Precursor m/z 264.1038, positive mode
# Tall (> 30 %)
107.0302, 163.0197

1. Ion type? [M+H]+
2. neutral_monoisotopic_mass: 263.0958
3. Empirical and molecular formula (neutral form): C14H14FNO3
4. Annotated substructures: amide; alcohol; benzene ring; pyrrolidine; furan; aryl fluoride
5. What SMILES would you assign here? CC1(O)CCN(C(=O)c2cc3cc(F)ccc3o2)C1
6. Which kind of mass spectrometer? Bruker timsTOF Pro 2
7. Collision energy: 40 eV
